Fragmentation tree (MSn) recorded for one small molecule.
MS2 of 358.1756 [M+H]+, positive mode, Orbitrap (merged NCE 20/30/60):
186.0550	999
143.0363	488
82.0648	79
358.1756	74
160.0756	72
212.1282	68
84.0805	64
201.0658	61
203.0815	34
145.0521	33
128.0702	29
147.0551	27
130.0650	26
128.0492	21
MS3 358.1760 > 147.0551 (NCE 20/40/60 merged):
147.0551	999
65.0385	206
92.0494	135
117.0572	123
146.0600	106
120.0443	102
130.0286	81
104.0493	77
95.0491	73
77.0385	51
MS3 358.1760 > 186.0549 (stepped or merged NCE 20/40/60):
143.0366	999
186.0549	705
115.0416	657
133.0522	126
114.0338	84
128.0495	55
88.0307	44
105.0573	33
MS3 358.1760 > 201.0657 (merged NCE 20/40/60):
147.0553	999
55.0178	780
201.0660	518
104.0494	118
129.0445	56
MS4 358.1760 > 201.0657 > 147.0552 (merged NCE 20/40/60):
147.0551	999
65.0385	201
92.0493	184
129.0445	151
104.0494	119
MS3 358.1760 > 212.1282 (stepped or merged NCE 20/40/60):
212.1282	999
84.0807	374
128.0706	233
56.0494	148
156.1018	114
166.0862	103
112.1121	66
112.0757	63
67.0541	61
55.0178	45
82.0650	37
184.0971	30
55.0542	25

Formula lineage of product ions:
C19H24N3O4+ -(C11H17NO3)-> C8H7N2O+
C19H24N3O4+ -(C8H16N2O2)-> C11H8NO2+
C19H24N3O4+ -(C8H15NO2)-> C11H9N2O2+ -(C3H2O)-> C8H7N2O+
- Neutral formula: C19H23N3O4
- What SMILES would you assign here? CCOC(=O)N1CCC(NC(=O)c2c(OC)cnc3ccccc23)CC1
